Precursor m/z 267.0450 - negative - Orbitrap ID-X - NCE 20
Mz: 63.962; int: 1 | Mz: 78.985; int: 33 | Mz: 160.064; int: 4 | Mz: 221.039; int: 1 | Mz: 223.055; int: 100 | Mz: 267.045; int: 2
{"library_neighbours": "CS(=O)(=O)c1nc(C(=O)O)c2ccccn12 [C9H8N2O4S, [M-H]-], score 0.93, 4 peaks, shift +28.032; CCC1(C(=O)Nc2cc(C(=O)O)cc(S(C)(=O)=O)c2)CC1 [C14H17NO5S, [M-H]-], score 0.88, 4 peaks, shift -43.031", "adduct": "[M-H]-", "formula": "C11H12N2O4S", "precursor_ion": "C11H11N2O4S-", "fragments": "223.055 C10H11N2O2S-; 160.064 C9H8N2O-; 78.985 CH3O2S-", "smiles": "CS(=O)(=O)c1ncc(C#CCCCC(=O)O)cn1"}
